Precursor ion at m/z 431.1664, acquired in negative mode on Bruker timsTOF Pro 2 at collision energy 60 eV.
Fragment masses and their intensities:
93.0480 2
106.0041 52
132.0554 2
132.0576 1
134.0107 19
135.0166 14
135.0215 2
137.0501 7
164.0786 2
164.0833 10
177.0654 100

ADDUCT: [M+HCOO]-
FORMULA: C16H21F3N6O2
SMILES: COCc1nc2n(n1)CC(NC(=O)c1cnn(C(C)C)c1C(F)(F)F)CC2
